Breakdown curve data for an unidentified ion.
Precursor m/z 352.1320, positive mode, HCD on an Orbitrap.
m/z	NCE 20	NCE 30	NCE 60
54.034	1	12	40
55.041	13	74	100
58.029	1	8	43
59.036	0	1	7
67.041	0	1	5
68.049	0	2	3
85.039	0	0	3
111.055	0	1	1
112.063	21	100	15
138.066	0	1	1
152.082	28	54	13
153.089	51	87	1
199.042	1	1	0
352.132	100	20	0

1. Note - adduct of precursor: [M+H]+
2. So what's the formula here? C16H21N3O4S
3. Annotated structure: CCOc1ccc(S(=O)(=O)N2CCOc3c2c(C)nn3C)cc1C
